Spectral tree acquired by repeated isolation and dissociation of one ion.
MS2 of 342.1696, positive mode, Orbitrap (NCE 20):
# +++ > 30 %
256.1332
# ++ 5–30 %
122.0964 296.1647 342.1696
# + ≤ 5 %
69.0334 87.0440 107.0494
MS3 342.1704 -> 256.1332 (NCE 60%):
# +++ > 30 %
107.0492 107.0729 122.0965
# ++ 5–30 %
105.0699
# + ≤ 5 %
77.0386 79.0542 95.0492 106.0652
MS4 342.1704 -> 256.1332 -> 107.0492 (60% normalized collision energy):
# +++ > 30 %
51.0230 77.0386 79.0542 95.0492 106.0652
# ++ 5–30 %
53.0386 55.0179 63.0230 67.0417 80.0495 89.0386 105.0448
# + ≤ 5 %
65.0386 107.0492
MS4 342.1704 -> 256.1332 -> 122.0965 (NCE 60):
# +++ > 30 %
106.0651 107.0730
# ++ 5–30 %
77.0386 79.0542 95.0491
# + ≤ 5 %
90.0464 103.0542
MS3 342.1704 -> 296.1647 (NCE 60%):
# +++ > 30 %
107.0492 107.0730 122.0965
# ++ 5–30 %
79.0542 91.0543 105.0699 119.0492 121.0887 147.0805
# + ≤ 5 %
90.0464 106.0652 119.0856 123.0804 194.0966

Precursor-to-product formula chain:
C20H24NO4+ -(C4H6O2)-> C16H18NO2+ -(C9H11NO)-> C7H7O+
C20H24NO4+ -(C4H6O2)-> C16H18NO2+ -(C8H6O2)-> C8H12N+
C20H24NO4+ -(CH2O2)-> C19H22NO2+
Precursor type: [M+H]+. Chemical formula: C20H23NO4. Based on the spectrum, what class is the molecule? Phenoxyacetic acid derivatives. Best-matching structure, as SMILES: c1cc(OC(C)(C)C(=O)O)ccc1CC(=O)Nc1cc(C)cc(C)c1. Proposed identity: Efaproxiral.
